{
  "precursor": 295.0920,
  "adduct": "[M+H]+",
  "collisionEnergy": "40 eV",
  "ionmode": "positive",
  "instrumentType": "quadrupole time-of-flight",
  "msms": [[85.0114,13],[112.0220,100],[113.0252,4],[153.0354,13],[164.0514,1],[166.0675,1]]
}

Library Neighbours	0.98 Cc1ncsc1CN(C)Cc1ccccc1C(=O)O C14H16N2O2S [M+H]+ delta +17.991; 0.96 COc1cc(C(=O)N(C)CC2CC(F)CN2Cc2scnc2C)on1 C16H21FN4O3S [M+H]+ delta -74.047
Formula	C14H15FN2O2S
Precursor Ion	C14H16FN2O2S+
Fragments	153.0354 C8H6FO2+, 112.0220 C5H6NS+
Groups	carboxylic acid, tertiary amine, benzene ring, thiazole, aryl fluoride
Smiles	Cc1ncsc1CN(C)Cc1ccc(F)cc1C(=O)O
